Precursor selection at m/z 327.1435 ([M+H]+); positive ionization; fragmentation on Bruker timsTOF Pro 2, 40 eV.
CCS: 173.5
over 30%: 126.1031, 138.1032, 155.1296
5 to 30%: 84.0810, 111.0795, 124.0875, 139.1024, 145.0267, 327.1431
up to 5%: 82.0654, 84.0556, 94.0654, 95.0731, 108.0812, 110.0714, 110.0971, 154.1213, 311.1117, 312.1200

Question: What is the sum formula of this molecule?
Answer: C15H17F3N4O
Question: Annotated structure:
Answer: CC(C)c1nnc(CNC(=O)Cc2cc(F)c(F)cc2F)n1C
